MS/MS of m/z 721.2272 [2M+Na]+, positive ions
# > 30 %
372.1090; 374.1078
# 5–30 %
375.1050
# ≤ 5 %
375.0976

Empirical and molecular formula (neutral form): C17H20ClN3O3
Which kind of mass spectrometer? Bruker timsTOF Pro 2
CE: 20 eV
Collision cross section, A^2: 258.7
